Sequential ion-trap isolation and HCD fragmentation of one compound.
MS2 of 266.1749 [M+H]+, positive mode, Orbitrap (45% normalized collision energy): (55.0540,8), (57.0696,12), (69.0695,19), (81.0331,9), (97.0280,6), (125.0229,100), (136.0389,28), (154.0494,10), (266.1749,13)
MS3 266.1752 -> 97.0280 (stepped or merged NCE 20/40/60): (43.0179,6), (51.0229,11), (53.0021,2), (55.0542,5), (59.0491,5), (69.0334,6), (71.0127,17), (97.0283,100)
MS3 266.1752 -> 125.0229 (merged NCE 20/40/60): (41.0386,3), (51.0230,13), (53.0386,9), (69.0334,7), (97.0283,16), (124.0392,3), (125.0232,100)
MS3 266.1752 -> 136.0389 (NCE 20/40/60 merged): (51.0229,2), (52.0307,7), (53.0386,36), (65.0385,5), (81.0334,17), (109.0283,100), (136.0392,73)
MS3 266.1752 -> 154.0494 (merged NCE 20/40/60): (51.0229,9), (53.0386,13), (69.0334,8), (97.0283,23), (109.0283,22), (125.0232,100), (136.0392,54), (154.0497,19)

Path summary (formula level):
C15H24NO3+ -(C10H19NO)-> C5H5O2+
C15H24NO3+ -(C9H19N)-> C6H5O3+
C15H24NO3+ -(C8H18O)-> C7H6NO2+
C15H24NO3+ -(C8H16)-> C7H8NO3+
Q: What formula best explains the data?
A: C15H23NO3
Q: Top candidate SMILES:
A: C1CC(CC(C)(C)C)N(Cc2ccoc2C(=O)O)C1
